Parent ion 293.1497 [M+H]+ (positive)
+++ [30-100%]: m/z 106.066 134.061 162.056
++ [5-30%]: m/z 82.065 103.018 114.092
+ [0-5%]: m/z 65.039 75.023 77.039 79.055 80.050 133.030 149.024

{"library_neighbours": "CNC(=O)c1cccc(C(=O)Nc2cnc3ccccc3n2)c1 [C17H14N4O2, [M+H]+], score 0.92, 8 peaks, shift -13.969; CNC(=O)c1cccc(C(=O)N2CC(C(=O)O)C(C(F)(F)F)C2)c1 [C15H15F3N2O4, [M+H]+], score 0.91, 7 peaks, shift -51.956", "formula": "C15H20N2O4", "fragments": "162.056 C9H8NO2+; 134.061 C8H8NO+; 114.092 C6H12NO+; 106.066 C7H8N+; 103.018 C7H3O+; 82.065 C5H8N+; 75.023 C6H3+", "smiles": "CNC(=O)c1cccc(C(=O)N2CC(OC)CC2CO)c1", "name": "3-[(2S,4S)-2-(hydroxymethyl)-4-methoxypyrrolidine-1-carbonyl]-N-methylbenzamide", "instrument": "Bruker timsTOF Pro 2", "collision_energy": "40 eV", "ccs": "170.8"}
